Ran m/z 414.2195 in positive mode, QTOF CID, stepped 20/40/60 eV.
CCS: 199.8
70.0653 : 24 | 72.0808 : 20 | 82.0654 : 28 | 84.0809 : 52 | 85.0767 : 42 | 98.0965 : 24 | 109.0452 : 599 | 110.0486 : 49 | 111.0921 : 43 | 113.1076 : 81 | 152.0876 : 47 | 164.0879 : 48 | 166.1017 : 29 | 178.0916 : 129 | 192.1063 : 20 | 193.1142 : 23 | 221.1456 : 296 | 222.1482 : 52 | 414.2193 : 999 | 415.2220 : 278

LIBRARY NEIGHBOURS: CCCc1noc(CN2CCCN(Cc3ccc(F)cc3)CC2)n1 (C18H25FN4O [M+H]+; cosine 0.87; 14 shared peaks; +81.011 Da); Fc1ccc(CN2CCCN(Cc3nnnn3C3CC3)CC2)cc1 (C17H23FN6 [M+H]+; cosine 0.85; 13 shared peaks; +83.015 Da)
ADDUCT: [M+H]+
NEUTRAL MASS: 413.2115
FORMULA: C23H28FN3O3
SMILES: O=C(CN1CCCN(Cc2ccc(F)cc2)CC1)Nc1ccc2c(c1)OCCCO2
NAME: N-(3,4-dihydro-2H-1,5-benzodioxepin-7-yl)-2-{4-[(4-fluorophenyl)methyl]-1,4-diazepan-1-yl}acetamide
